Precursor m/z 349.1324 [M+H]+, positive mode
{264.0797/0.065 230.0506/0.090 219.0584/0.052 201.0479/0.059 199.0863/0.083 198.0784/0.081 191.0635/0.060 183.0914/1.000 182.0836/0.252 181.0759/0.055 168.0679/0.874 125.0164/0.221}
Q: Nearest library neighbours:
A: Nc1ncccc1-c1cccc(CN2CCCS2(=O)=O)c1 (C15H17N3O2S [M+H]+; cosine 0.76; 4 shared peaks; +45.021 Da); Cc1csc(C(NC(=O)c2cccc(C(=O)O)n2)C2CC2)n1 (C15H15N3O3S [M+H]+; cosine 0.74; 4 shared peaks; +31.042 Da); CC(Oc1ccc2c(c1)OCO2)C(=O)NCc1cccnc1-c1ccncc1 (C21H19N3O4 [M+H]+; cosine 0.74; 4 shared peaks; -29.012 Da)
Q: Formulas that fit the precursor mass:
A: C16H20N4O3S (-1.4 ppm), C10H19F3N4O6 (-1.6 ppm), C9H23ClFN6O3P (+2.7 ppm), C16H17F5N2O (-2.8 ppm), C11H23F2N2O6P (-3.0 ppm); 43 CHNOPSFCl formulas within 5 ppm
Q: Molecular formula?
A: C16H20N4O3S
Q: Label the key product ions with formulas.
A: 264.0797 C12H14N3O2S+, 230.0506 C12H10N2OS+, 219.0584 C11H11N2OS+, 201.0479 C11H9N2S+, 191.0635 C10H11N2S+, 183.0914 C12H11N2+, 181.0759 C12H9N2+
Q: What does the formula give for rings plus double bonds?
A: 9
Q: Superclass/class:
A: Pyridinesulfonamides
Q: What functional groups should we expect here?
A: aniline nitrogen; sulfonamide; urea; benzene ring; pyridine
Q: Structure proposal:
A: c1cncc(S(=O)(=O)NC(=O)NC(C)C)c1Nc1cccc(C)c1
Q: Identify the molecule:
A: Torasemide
Q: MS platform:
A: Orbitrap ID-X
Q: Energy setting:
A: NCE 60%
